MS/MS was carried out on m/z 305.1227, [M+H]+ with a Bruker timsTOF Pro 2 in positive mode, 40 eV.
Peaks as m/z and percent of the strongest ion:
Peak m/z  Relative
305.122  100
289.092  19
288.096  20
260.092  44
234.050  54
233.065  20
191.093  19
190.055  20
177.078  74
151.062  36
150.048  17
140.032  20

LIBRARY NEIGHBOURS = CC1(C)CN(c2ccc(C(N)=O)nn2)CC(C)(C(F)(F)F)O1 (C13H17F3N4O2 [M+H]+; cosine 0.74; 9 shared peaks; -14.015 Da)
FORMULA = C12H15F3N4O2
GROUPS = amide, morpholine, trifluoromethyl
SMILES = CC1(C)CN(c2ccc(C(N)=O)nn2)CC(C(F)(F)F)O1
